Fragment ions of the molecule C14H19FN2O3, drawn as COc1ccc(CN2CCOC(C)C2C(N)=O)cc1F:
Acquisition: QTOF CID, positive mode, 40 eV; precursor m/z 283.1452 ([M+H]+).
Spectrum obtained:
HIGH:
139.0561 [C8H8FO+]
MID:
77.0395; 105.0342
LOW:
109.0456 [C7H6F+]
